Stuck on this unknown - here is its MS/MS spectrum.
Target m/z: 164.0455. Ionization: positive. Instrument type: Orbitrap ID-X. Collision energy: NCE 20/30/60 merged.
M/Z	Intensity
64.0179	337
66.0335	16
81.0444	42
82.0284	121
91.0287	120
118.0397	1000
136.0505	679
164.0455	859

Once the [M+H]+ adduct is accounted for, M = 164.0455 - 1.0073 = 163.0382 Da.
No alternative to C7H5N3O2 lies within 5 ppm; its error is +0.3 ppm and RDBE is 7.
MS2 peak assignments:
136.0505 C6H6N3O+, loss of carbon monoxide (CO)
118.0397 C6H4N3+, loss of formic acid (or H2O + CO) (CH2O2)
Our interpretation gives 7H-PYRROLO[2,3-D]PYRIMIDINE-4-CARBOXYLIC ACID (C7H5N3O2): O=C(O)c1ncnc2[nH]ccc12
